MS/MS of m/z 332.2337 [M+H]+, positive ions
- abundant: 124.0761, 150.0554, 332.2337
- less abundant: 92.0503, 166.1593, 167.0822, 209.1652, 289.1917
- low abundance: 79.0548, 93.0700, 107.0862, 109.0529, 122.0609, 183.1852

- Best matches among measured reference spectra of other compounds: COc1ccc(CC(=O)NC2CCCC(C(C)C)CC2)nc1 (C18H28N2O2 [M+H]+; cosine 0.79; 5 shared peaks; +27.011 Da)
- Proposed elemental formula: C19H29N3O2
- Tentative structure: COc1ccc(CC(=O)NC2CCC3(CC2)CCN(C)CC3)nc1
- Instrument: Bruker timsTOF Pro 2
- Collision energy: 40 eV
- CCS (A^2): 193.8
